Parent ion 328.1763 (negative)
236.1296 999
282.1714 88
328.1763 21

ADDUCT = [M+HCOO]-
CANDIDATE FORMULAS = C15H25NO4 (-0.9 ppm), C10H26ClN5O2 (+2.1 ppm), C9H26N5O3P (+2.7 ppm), C13H24F3NO2 (+7.7 ppm), C11H21N7O2 (+8.6 ppm); 12 CHNOPSFCl formulas within 10 ppm
FORMULA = C15H25NO4
FRAGMENTS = 282.1714 C15H24NO4-; 236.1296 C13H18NO3-
SMILES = CCOC1CC(O)(CNC(=O)C2CC23CCOCC3)C1
INSTRUMENT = Bruker timsTOF Pro 2
COLLISION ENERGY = 20 eV
CCS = 181.7
